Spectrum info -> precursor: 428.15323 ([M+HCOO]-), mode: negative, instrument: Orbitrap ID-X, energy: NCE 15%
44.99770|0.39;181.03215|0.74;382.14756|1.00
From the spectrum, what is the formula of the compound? C22H25NO3S
Assigned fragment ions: 382.14756 C22H24NO3S-, 181.03215 C9H9O2S-
What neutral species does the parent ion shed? CH2O2 (formic acid from the adduct) to 382.14756
Assigned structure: Cc1cccc(C2(NC(=O)C3CCS(=O)(=O)c4ccccc43)CCCC2)c1
What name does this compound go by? N-[1-(3-methylphenyl)cyclopentyl]-1,1-dioxo-3,4-dihydro-2H-1lambda6-benzothiopyran-4-carboxamide
